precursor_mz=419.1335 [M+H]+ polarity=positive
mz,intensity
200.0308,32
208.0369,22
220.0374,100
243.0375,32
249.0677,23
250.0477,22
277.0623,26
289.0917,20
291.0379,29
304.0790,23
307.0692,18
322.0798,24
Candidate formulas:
C20H17F3N4O3 (+2.3 ppm), C14H26Cl2F2N6S (-5.4 ppm), C27H21ClF2 (-9.0 ppm); 213 CHNOPSFCl formulas within 10 ppm
Which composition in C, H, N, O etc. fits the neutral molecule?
C20H17F3N4O3
Calculated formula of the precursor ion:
C20H18F3N4O3+
Q: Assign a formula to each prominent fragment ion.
322.0798 C15H11F3N3O2+, 307.0692 C15H10F3N2O2+, 291.0379 C14H6F3N2O2+
Structure, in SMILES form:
Cc1noc2nc(-c3cccc(C(F)(F)F)c3)cc(C(=O)N3CC(CC(N)=O)C3)c12
Which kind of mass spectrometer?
Bruker timsTOF Pro 2
CE:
60 eV
Collision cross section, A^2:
196.5
